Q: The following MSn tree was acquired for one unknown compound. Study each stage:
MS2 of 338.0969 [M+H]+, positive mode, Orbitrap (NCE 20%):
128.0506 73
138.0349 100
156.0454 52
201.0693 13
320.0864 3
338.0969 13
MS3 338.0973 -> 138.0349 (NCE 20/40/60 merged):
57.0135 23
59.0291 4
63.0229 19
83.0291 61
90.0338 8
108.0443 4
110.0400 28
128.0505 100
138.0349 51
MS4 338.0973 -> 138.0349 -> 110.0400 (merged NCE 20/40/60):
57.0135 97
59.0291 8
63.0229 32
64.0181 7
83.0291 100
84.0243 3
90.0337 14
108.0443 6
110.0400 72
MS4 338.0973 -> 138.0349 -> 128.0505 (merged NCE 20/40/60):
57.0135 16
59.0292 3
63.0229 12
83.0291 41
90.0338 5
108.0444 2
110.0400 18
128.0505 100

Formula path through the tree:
C15H17FN3O3S+ -(C8H12N2O2S)-> C7H5FNO+ -(CO)-> C6H5FN+
Give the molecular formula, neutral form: C15H16FN3O3S. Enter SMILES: O=S(=O)(c1cccc(NC(=O)Cc2ccc(F)cn2)c1)N(C)C.
